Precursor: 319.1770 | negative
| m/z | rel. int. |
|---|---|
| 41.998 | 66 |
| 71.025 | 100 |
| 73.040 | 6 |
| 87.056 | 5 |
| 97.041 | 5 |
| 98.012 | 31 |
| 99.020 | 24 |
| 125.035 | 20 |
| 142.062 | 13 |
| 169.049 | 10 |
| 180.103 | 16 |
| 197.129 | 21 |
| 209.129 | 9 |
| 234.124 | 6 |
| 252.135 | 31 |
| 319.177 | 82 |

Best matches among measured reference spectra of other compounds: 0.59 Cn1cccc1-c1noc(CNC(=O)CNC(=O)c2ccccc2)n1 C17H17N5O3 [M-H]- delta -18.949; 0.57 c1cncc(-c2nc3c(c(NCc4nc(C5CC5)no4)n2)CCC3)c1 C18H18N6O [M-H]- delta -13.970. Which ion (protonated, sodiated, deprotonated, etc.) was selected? [M-H]-. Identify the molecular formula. C16H24N4O3. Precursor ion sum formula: C16H23N4O3-. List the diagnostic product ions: 41.998 = cyanate. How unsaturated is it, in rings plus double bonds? 7. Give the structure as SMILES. C(C)(NC(=O)C1CCCCC1)C(=O)NCc1nc(C2CC2)no1. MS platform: Orbitrap ID-X, MSn scans merged into one pseudo-MS2. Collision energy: NCE 20/30/40/45/60 merged.
